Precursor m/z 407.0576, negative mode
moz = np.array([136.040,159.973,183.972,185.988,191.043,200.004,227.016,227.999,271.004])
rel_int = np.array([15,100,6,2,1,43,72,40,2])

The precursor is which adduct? [M-H]-
Possible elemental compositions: C14H15ClF2N4O6 (+0.1 ppm), C19H18Cl2N2O4 (+1.3 ppm), C11H21FN2O9S2 (-5.8 ppm), C12H14ClF5N4O4 (+6.1 ppm); 257 CHNOPSFCl formulas within 10 ppm
Proposed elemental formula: C19H18Cl2N2O4
Fragment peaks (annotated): 227.999 C10H8Cl2NO-; 227.016 C10H9Cl2N2-; 200.004 C9H8Cl2N-; 159.973 C6H4Cl2N-; 136.040 C7H6NO2-
Functional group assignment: amide, lactam, phenol, methoxy, benzene ring, aryl chloride
Annotation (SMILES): COc1cc(CNC(=O)C2CCN(c3ccc(Cl)c(Cl)c3)C2=O)ccc1O
Instrument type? Bruker timsTOF Pro 2
Energy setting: 40 eV
CCS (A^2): 196.6
